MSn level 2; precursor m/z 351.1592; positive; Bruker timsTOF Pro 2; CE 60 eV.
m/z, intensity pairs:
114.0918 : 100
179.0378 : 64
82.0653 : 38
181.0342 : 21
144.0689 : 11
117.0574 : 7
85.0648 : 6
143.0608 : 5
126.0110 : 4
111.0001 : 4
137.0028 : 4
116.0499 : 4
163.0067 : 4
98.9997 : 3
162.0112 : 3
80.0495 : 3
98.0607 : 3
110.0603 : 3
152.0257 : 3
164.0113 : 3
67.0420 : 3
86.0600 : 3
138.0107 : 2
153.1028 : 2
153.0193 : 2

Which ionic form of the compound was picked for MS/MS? [M+H]+
Composition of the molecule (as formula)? C17H23ClN4O2
Q: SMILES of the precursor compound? CNC(=O)C1(COC)CCCN1Cc1nc2ccc(Cl)cc2n1C
